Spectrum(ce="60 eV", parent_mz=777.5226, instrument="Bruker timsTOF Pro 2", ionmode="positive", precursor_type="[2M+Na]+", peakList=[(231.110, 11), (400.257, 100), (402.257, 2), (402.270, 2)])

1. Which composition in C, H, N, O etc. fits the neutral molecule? C21H35N3O3
2. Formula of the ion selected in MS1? C42H70N6NaO6+
3. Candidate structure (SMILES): O=C(NC1CCN(C2CCCCC2)C1=O)N1CCC(C2CCOCC2)CC1
